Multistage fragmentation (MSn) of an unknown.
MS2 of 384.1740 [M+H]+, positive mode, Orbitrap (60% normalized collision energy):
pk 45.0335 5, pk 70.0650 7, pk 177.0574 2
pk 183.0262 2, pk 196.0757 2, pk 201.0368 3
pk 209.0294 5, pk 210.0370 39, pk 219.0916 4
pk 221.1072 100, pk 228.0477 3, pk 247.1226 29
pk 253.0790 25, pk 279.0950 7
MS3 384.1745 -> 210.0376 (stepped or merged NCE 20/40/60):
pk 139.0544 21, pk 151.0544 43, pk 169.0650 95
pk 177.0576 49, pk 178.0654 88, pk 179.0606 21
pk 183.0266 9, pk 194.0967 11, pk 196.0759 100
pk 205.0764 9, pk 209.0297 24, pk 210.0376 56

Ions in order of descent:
C21H26N3O2S+ -(C8H18N2O2)-> C13H8NS+
1. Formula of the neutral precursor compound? C21H25N3O2S
2. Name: quetiapine
3. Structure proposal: OCCOCCN1CCN(C2=Nc3ccccc3Sc3ccccc32)CC1
